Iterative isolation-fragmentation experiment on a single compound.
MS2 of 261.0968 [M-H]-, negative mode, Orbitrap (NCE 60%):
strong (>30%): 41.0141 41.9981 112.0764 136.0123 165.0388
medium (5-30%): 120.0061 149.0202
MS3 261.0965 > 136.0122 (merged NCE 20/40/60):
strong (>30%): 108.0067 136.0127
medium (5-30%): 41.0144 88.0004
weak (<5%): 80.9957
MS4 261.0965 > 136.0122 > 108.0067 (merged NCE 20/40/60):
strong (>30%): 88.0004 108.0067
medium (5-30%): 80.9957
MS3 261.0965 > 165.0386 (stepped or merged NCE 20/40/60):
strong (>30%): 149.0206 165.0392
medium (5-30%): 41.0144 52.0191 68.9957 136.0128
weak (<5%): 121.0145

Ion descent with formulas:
C10H12F3N4O- -(C7H11NO)-> C3HF3N3- -(N2)-> C3HF3N-
C10H12F3N4O- -(C6H8O)-> C4H4F3N4-
Formula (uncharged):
C10H13F3N4O
Identify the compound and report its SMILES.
O=C(NCc1nc(C(F)(F)F)n[nH]1)C1CCCC1
